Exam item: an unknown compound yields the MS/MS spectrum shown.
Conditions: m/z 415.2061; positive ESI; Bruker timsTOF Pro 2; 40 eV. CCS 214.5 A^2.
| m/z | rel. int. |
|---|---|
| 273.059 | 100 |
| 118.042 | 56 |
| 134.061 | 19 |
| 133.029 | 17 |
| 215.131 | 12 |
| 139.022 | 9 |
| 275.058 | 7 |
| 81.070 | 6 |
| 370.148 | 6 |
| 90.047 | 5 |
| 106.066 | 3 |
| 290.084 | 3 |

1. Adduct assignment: [M+H]+
2. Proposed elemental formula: C23H30N2O3S
3. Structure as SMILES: Cc1ccc(S(=O)(=O)Cc2ccc(C(=O)NCC3(N(C)C)CCCC3)cc2)cc1
